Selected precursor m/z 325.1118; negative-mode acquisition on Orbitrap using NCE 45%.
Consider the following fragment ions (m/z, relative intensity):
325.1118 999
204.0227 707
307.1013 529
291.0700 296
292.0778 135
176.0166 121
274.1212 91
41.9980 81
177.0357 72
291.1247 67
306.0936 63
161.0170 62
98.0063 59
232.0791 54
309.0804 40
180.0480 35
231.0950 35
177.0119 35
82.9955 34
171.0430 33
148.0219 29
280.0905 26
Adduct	[M-H]-
Formula	C17H18N4OS
Name	3-(DIMETHYLAMINO)-N-[2-METHYL-5-(1H-PYRAZOL-5-YL)THIOPHEN-3-YL]BENZAMIDE
Smiles	Cc1sc(-c2ccn[nH]2)cc1NC(=O)c1cccc(N(C)C)c1
